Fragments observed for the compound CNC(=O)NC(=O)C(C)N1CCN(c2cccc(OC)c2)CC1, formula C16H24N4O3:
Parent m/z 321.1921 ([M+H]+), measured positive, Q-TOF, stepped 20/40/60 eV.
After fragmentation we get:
DOMINANT, >30%: 150.0917 [C9H12NO+], 219.1496 [C13H19N2O+], 290.1503 [C15H20N3O3+]. INTERMEDIATE, 5-30%: 84.0809 [C5H10N+], 107.0498 [C7H7O+], 134.0598 [C8H8NO+], 162.0911 [C10H12NO+], 190.1104 [C11H14N2O+]. MINOR, <5%: 77.0390 [C6H5+], 146.0591 [C9H8NO+], 175.0873 [C10H11N2O+], 176.1073 [C11H14NO+], 189.0999, 264.1660.
Collision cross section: 180.9
